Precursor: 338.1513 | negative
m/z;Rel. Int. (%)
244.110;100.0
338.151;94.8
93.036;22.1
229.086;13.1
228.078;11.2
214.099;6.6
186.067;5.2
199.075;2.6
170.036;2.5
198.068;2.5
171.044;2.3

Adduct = [M-H]-
Candidate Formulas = C19H21N3O3 (+0.8 ppm), C15H25F3NO2P (+3.2 ppm), C16H25N3O3S (-9.1 ppm); 45 CHNOPSFCl formulas within 10 ppm
Formula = C19H21N3O3
Precursor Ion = C19H20N3O3-
Fragments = 244.110 C13H14N3O2-, 228.078 C12H10N3O2-, 214.099 C12H12N3O-, 186.067 C10H8N3O-, 93.036 C6H5O-
Rdbe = 11
Smiles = c1cc(C(=O)NC(C)COc2ccccc2)cc2c1N(C)CC(=O)N2
Instrument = Bruker timsTOF Pro 2
Collision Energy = 20/40/60 eV combined
Ccs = 195.8
